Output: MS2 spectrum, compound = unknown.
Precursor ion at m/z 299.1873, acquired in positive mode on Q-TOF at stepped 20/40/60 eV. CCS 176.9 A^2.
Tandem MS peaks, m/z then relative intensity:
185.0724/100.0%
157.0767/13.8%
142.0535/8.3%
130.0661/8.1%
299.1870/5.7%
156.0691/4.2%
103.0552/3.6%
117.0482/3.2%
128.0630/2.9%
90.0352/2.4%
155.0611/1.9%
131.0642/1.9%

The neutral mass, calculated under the [M+H]+ assumption, is 299.1873 - 1.0073 = 298.1800 Da.
Considering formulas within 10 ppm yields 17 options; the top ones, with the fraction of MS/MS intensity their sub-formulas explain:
C9H24ClFN8 +1.3 ppm, 66%
C17H22N4O +2.2 ppm, 95%
C9H26N6O3S +4.4 ppm, 81%
C10H19FN10 +7.4 ppm, 18%
Selected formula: C17H22N4O (error +2.2 ppm, RDBE 9).
Taking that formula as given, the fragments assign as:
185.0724 C11H9N2O+, loss of C6H14N2
157.0767 C10H9N2+, loss of C7H14N2O
156.0691 C10H8N2+, loss of C7H15N2O
142.0535 C9H6N2+, loss of C8H17N2O
130.0661 C9H8N+, loss of C8H15N3O
Substructure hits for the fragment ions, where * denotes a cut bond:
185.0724 *C(=O)c1ccc(-n2cc(C)cn2)cc1
157.0767 *c1ccc(-n2cc(C)cn2)cc1
156.0691 *c1ccc(-n2cc(C)cn2)cc1
142.0535 *c1ccc(-n2cc(*)cn2)cc1
The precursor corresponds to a C17H22N4O species with structure Cc1cnn(-c2ccc(C(=O)N3CCC(N)CC3C)cc2)c1.
